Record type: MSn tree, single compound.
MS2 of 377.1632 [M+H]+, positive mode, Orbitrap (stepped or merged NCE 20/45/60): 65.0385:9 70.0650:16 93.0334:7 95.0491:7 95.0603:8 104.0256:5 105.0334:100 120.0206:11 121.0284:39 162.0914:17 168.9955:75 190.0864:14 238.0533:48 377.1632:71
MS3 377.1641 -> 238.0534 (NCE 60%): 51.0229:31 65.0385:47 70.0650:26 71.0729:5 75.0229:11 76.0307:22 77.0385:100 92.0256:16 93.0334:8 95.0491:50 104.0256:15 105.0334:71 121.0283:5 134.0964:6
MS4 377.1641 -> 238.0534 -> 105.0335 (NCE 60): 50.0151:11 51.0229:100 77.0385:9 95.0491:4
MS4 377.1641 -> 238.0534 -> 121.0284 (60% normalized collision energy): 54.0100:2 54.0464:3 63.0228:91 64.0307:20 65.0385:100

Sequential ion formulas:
C18H25N4O3S+ -(C7H13N3)-> C11H12NO3S+ -(C4H7NO2S)-> C7H5O+
- Top-ranked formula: C18H24N4O3S
- Enter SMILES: Cn1cc(CCCNC(=O)c2cccc(S(=O)(=O)N3CCCC3)c2)cn1
